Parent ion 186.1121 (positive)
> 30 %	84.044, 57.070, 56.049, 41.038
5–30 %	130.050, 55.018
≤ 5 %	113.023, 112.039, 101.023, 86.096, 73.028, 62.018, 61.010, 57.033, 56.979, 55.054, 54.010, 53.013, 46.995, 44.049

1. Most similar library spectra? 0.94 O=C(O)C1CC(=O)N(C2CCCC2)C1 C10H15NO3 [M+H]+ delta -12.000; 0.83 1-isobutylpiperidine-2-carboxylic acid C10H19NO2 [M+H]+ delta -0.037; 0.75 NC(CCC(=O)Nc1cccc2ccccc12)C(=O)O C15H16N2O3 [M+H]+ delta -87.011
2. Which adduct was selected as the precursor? [M+H]+
3. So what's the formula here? C9H15NO3
4. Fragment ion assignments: 84.044 C4H6NO+; 57.070 C4H9+; 41.038 C3H5+
5. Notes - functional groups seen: carboxylic acid, lactam
6. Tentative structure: CC(C)CN1CC(C(=O)O)CC1=O
7. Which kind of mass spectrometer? Orbitrap ID-X
8. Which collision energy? NCE 60
